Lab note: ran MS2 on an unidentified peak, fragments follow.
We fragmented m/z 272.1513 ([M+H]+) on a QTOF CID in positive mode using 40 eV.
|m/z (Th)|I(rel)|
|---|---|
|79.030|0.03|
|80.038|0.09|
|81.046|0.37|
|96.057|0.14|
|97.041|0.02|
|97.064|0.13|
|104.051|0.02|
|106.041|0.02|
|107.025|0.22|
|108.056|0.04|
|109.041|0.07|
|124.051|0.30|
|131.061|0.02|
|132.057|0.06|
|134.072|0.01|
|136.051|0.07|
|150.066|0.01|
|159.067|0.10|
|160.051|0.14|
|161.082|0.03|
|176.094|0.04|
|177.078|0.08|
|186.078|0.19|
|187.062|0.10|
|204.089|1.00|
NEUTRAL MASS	271.1433
PRECURSOR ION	C14H18N5O+
FRAGMENTS	204.089 C9H10N5O+; 186.078 C9H8N5+; 124.051 C5H6N3O+; 107.025 C5H3N2O+; 81.046 C4H5N2+
FORMULA	C14H17N5O
RDBE	9
GROUPS	amide; pyrazole
SMILES	Cc1c(NC(=O)c2ccnnc2)cnn1C1CCCC1
